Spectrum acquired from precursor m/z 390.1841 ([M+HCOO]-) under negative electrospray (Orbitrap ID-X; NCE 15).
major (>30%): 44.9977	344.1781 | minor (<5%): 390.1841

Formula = C19H24FN3O2
Precursor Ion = C20H25FN3O4-
Fragments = 344.1781 C19H23FN3O2-
Smiles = Cn1cc(-c2ccc(F)c(C(=O)NCC3(C)CCCCC3O)c2)cn1
